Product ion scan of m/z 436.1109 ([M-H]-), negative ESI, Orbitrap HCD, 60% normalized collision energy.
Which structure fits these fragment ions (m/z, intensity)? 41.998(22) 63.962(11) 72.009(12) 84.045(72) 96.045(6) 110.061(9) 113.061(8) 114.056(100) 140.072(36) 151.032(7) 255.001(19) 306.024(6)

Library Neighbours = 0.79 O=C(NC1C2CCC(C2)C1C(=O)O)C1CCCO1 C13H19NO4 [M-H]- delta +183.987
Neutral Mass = 437.1176
Formula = C20H24ClN3O4S
Diagnostic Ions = 41.998 = cyanate
Smiles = CC1=C(c2cccc(Cl)c2)S(=O)(=O)N=C1N1CCC(NC(=O)C2CCCO2)CC1
Name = N-{1-[5-(3-CHLOROPHENYL)-4-METHYL-1,1-DIOXIDO-3-ISOTHIAZOLYL]-4-PIPERIDINYL}TETRAHYDRO-2-FURANCARBOXAMIDE
